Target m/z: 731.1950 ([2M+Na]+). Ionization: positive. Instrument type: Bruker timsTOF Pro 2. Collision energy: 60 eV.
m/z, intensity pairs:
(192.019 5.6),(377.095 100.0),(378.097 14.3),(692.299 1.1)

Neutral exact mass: 354.1038
What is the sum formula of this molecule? C19H18N2O3S
